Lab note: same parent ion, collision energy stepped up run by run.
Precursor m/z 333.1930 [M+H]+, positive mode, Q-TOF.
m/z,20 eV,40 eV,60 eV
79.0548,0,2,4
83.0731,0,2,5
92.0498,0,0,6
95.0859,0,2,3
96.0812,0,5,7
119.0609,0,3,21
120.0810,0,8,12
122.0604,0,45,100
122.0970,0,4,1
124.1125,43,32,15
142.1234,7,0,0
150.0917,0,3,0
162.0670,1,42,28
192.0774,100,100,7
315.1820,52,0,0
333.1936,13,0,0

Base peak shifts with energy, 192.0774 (C9H10N3O2+) first, then 122.0604 (C7H8NO+) at the top of the ramp.
Formula: C17H24N4O3
Name: 3-cyclopropyl-3-hydroxy-N-({5H,7H,8H-pyrano[4,3-d]pyrimidin-2-yl}methyl)piperidine-1-carboxamide
Smiles: O=C(NCc1ncc2c(n1)CCOC2)N1CCCC(O)(C2CC2)C1
